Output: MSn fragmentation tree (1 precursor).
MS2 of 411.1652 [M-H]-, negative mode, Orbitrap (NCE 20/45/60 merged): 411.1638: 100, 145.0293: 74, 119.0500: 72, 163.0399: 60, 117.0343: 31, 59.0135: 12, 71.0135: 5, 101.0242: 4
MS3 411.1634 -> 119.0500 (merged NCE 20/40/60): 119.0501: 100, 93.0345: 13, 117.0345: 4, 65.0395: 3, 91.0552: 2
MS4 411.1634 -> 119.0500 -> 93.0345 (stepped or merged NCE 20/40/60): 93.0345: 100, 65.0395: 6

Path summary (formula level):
C20H27O9- -(C12H20O8)-> C8H7O- -(C2H2)-> C6H5O-
Q: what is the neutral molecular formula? C20H28O9. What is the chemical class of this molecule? Fatty acyl glycosides. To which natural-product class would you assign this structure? Shikimates and Phenylpropanoids / Phenylpropanoids (C6-C3) / Cinnamic acids and derivatives. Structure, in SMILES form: CC(CC(C)OC1OC(CO)C(O)C(O)C1O)OC(=O)C=Cc1ccc(O)cc1. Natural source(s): Vaccinium myrtillus.
